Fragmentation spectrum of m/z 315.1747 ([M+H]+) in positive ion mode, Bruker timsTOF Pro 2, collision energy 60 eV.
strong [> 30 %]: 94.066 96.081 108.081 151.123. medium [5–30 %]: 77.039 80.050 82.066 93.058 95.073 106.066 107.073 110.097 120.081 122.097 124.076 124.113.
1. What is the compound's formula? C15H26N2O3S
2. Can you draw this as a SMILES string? S(=O)(=O)(CCC1CC1)N1CC2(CCNCC2)C2COCC21
